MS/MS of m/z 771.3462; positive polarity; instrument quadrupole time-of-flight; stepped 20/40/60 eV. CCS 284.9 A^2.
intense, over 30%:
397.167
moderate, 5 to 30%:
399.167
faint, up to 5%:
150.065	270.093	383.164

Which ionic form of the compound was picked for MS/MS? [2M+Na]+
Elemental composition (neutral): C19H26N4O2S
Substructure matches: amide; methoxy; thioether; benzene ring; piperidine
Inferred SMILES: COCCn1cnnc1SCC(=O)N1CCC(Cc2ccccc2)CC1
Molecule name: 1-(4-benzylpiperidin-1-yl)-2-{[4-(2-methoxyethyl)-4H-1,2,4-triazol-3-yl]sulfanyl}ethan-1-one
